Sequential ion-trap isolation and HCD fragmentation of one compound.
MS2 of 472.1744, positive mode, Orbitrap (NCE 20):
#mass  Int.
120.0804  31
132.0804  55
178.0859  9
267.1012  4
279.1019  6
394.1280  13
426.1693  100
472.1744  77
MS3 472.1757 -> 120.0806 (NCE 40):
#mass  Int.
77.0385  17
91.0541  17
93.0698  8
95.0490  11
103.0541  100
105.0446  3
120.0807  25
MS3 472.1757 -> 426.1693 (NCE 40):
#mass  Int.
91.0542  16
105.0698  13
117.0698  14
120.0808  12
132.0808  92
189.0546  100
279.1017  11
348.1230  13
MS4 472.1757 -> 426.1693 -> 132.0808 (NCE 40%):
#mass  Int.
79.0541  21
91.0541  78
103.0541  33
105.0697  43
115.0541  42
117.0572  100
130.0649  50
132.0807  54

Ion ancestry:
C28H26NO6+ -(C20H16O6)-> C8H10N+
C28H26NO6+ -(CH2O2)-> C27H24NO4+ -(C18H14O4)-> C9H10N+
ADDUCT: [M+H]+
FORMULA: C28H25NO6
CLASS: Amino acids, peptides, and analogues
SMILES: Cc1c(Cc2ccccc2)c(=O)oc2cc(OCC(=O)NC(Cc3ccccc3)C(=O)O)ccc12
